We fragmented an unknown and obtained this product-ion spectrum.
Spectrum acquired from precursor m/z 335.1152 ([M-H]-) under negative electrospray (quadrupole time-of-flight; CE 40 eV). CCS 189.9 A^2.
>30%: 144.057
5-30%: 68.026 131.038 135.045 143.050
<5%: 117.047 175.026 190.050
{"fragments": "144.057 C8H6N3-, 135.045 C8H7O2-, 68.026 C2H2N3-", "formula": "C18H16N4O3", "groups": "ester, amide, methoxy, benzene ring", "smiles": "COC(=O)c1ccc(CNC(=O)c2ccc(-n3cncn3)cc2)cc1", "name": "methyl 4-({[4-(1H-1,2,4-triazol-1-yl)phenyl]formamido}methyl)benzoate"}
